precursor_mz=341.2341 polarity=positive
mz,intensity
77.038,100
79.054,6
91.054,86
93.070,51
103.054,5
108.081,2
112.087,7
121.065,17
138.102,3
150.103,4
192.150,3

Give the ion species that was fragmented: [M+H]+. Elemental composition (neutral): C20H28N4O. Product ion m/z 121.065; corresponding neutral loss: C12H20N4. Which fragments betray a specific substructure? 91.054 = benzyl/tropylium; 77.038 = phenyl. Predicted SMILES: CC(C)c1n[nH]c(C2CN(Cc3ccc(CO)cc3)CC2C2CC2)n1. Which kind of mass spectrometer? Bruker timsTOF Pro 2. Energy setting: 60 eV. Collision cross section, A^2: 187.6.
